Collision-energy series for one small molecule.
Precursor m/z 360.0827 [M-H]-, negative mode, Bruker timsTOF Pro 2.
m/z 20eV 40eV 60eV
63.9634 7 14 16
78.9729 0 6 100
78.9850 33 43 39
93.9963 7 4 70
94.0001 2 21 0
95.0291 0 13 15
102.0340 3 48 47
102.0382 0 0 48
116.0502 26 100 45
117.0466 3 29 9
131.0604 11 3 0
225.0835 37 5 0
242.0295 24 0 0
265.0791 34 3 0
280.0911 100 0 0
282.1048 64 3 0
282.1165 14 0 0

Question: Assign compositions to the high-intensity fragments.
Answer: 282.1048 C16H13FN3O-; 265.0791 C16H10FN2O-; 242.0295 C10H9FNO3S-; 225.0835 C14H10FN2-; 131.0604 C8H7N2-; 116.0502 C8H6N-; 102.0340 C7H4N-; 93.9963 CH4NO2S-
Question: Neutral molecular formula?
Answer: C17H16FN3O3S
Question: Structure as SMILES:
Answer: CS(=O)(=O)N(CC(=O)NCc1ccc(F)cc1)c1ccc(C#N)cc1
